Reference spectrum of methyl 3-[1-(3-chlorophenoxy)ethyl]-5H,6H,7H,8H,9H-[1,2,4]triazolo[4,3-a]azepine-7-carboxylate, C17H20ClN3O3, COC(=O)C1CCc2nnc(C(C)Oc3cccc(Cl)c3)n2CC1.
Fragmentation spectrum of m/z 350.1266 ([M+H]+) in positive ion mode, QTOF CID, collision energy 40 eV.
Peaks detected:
strong (>30%): 136.0879 137.0958 164.1191 [C9H14N3+] 222.1249 223.1322
medium (5-30%): 122.0722 150.1034 [C8H12N3+] 162.1037
CCS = 182.1
